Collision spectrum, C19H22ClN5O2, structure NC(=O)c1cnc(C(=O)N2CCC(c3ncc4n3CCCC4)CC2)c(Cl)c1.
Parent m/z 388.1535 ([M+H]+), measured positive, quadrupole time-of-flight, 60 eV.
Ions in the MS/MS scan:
strong (>30%): 155.001 [C6H4ClN2O+] 111.995 [C5H3ClN+]
medium (5-30%): 232.145 [C13H18N3O+] 189.139 [C12H17N2+] 182.996 [C7H4ClN2O2+] 173.012 162.115 [C10H14N2+] 161.108 [C10H13N2+] 149.108 [C9H13N2+] 147.092 [C9H11N2+] 135.092 [C8H11N2+] 123.092 [C7H11N2+]
Ion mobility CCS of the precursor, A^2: 192.8
